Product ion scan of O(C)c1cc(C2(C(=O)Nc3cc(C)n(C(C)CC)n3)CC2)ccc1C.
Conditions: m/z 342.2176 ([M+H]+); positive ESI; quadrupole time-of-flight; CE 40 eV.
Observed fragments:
105.070 : 19 C8H9+;
131.086 : 7 C10H11+;
146.073 : 15 C8H8N3+;
161.097 : 100 C11H13O+;
241.134 : 11;
253.121 : 12;
268.145 : 27 C16H18N3O+;
286.155 : 5 C16H20N3O2+
CCS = 192.5
